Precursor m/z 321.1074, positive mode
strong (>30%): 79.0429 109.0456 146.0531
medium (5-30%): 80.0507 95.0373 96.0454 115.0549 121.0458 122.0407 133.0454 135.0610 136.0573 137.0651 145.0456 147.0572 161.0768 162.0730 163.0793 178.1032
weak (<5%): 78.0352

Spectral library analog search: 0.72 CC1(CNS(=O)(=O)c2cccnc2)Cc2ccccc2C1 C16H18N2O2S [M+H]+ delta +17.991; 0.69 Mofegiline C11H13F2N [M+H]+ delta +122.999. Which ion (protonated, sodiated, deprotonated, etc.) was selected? [M+H]+. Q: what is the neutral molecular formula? C16H17FN2O2S. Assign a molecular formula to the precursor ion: C16H18FN2O2S+. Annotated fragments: 146.0531 C10H7F+, 135.0610 C9H8F+, 109.0456 C7H6F+. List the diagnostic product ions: 109.0456 = fluorobenzyl. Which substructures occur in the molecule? sulfonamide, benzene ring, pyridine, pyrrolidine, aryl fluoride. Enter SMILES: CC1CC(c2ccc(F)cc2)CN1S(=O)(=O)c1cccnc1. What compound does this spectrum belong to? 3-{[4-(4-fluorophenyl)-2-methylpyrrolidin-1-yl]sulfonyl}pyridine. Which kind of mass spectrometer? Bruker timsTOF Pro 2. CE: 60 eV. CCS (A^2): 178.3.
